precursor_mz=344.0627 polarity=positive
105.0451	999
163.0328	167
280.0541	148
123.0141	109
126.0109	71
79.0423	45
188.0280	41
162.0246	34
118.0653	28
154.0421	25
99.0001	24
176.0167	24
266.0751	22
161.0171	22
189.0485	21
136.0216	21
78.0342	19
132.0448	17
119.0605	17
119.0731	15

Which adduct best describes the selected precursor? [M+H]+. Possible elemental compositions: C9H12F3N5O4S (-2.3 ppm), C17H14ClN3OS (+2.4 ppm), C14H9F4N3O3 (-7.5 ppm); 104 CHNOPSFCl formulas within 10 ppm. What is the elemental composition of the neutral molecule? C17H14ClN3OS. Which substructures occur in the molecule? amide; benzene ring; pyridine; thiazole; aryl chloride. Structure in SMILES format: CCN(C(=O)c1cnc(-c2ccncc2)s1)c1ccccc1Cl. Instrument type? Bruker timsTOF Pro 2. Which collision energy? 60 eV. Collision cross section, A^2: 183.2.
